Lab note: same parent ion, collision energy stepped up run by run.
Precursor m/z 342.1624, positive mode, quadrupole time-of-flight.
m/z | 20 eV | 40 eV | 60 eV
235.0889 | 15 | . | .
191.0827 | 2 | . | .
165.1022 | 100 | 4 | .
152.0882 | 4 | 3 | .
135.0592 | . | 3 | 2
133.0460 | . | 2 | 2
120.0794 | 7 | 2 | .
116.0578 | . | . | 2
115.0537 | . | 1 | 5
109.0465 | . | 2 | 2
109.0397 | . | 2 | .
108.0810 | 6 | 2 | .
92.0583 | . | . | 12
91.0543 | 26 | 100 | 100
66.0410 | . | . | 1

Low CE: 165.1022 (C9H13N2O+) most intense. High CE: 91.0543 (C7H7+) most intense.
ADDUCT	[M+H]+
FORMULA	C19H20FN3O2
NAME	N-benzyl-2-({[2-(3-fluorophenyl)cyclopropyl]carbamoyl}amino)acetamide
SMILES	O=C(CNC(=O)NC1CC1c1cccc(F)c1)NCc1ccccc1
